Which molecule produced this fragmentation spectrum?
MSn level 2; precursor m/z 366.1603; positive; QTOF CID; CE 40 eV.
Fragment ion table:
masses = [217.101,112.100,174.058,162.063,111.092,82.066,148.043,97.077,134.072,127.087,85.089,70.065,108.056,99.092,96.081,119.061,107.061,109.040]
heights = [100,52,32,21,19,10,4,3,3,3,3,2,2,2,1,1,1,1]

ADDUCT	[M+H]+
FORMULA	C16H23N5O3S
SMILES	Cn1cc(-c2cc(CN3CCCN(S(=O)(=O)C4CC4)CC3)on2)cn1
